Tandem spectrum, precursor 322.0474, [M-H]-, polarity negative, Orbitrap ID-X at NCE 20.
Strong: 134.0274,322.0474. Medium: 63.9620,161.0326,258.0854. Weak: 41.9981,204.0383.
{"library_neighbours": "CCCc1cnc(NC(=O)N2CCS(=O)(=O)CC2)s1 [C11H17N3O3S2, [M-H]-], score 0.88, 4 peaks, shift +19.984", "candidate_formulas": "C8H17Cl2F2N5S (-0.9 ppm), C11H12F3N3O3S (-1.5 ppm), C8H19ClFN3O3S2 (+2.0 ppm), C9H6F5N7O (-2.2 ppm); 38 CHNOPSFCl formulas within 5 ppm", "formula": "C11H12F3N3O3S", "rdbe": "6", "smiles": "O=C(Nc1ccc(C(F)(F)F)nc1)N1CCS(=O)(=O)CC1"}
